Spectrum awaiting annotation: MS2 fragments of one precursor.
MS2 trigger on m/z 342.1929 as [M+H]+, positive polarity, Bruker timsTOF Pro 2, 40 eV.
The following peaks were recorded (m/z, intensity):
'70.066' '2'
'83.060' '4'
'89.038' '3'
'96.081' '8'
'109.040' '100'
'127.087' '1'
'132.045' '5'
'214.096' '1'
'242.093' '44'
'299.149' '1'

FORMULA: C18H23N5O2
SMILES: c1(C(=O)NCc2ccc(C(=O)N3CCN(C)CC3)cc2)cnn(C)c1
